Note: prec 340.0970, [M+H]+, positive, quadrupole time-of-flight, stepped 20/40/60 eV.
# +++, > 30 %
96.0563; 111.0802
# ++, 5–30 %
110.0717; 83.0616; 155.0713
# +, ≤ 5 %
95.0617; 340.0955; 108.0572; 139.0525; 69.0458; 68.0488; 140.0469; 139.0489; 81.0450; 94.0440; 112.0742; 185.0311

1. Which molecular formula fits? C14H17N3O5S
2. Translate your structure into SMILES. Cn1nccc1C(NS(=O)(=O)c1ccc(OCC)cc1)C(=O)O
